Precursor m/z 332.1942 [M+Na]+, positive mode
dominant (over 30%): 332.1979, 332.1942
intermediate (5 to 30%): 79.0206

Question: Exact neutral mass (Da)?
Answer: 309.2052
Question: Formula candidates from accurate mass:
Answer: C14H29F2N3S (-0.1 ppm), C16H27N3O3 (-0.8 ppm), C11H28ClN7O (+1.9 ppm), C10H28N7O2P (+2.5 ppm); 8 CHNOPSFCl formulas within 5 ppm
Question: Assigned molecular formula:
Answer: C16H27N3O3
Question: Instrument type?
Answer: Orbitrap ID-X
Question: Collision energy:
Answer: merged NCE 20/30/60
